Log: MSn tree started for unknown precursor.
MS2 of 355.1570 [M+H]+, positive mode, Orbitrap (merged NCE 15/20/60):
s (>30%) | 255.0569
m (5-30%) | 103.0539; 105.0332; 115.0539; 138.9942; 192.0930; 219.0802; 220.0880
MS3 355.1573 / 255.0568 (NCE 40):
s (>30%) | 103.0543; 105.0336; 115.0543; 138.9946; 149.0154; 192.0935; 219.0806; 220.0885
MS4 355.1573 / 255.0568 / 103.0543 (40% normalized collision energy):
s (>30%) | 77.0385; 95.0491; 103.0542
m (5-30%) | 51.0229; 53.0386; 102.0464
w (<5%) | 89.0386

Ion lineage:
C21H24ClN2O+, minus C5H12N2 gives C16H12ClO+, minus C8H5ClO gives C8H7+
Formula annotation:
C21H23ClN2O
Assigned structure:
CN1CCN(C2=C(c3ccccc3)CCOc3cc(Cl)ccc32)CC1
